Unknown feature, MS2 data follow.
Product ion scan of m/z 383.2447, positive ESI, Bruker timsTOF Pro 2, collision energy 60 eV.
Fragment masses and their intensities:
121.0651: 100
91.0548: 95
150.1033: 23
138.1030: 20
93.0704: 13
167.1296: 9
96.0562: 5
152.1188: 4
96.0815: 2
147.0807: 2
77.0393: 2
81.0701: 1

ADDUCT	[M+H]+
FORMULA	C22H30N4O2
SMILES	COc1ccccc1C1(C(=O)NCc2nnc3n2CCCCC3)CCCCC1
